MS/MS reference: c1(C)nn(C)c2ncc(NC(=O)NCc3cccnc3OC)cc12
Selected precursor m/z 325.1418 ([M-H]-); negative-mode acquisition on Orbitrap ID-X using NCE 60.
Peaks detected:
{146.0599 = 100 <C7H6N4->, 105.0333 = 39, 161.0834 = 25 <C8H9N4->, 120.0569 = 11 <C6H6N3->, 138.0674 = 4 <C6H8N3O->, 184.0197 = 2, 197.0274 = 2}
